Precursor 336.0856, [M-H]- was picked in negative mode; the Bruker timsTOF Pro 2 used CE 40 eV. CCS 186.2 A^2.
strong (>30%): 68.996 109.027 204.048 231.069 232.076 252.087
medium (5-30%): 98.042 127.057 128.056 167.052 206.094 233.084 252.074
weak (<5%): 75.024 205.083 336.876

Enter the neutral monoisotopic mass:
337.0926
Which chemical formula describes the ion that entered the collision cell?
C17H13F3NO3-
Assign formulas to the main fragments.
233.084 C16H11NO-; 232.076 C16H10NO-; 231.069 C16H9NO-; 109.027 C4H4F3-; 68.996 CF3-
Write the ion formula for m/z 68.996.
CF3-
Precursor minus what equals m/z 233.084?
CH2F3O2
Which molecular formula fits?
C17H14F3NO3
rdbe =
10
Functional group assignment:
carboxylic acid; amide; benzene ring; pyrrolidine; trifluoromethyl
Translate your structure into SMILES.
O=C(c1ccc2ccccc2c1)N1CCC(C(=O)O)(C(F)(F)F)C1
Compound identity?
1-(naphthalene-2-carbonyl)-3-(trifluoromethyl)pyrrolidine-3-carboxylic acid
